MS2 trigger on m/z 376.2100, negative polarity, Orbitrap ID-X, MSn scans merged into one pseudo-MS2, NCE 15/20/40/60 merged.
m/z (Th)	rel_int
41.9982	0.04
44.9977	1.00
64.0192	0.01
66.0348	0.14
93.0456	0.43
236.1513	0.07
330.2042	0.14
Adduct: [M+HCOO]-
Neutral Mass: 331.2121
Formula: C16H25N7O
Diagnostic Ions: 41.9982 = cyanate
Smiles: Cc1nc(C)n(CC2CCCN(C(=O)NC(C)c3cn[nH]c3)C2)n1
